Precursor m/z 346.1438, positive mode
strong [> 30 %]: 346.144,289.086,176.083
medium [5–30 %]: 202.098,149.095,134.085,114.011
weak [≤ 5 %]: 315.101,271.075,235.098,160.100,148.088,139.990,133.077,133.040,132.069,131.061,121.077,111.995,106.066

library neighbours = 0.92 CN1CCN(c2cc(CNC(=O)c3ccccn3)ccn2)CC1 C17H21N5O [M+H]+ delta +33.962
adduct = [M+H]+
neutral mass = 345.1356
candidate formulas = C14H29ClFNOS2 (+0.6 ppm), C17H20ClN5O (+2.6 ppm), C13H26F2NO3PS (+7.6 ppm); 64 CHNOPSFCl formulas within 10 ppm
formula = C17H20ClN5O
smiles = CN1CCN(c2cc(CNC(=O)c3ncccc3Cl)ccn2)CC1
instrument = Bruker timsTOF Pro 2
collision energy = 20/40/60 eV combined
ccs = 184.7
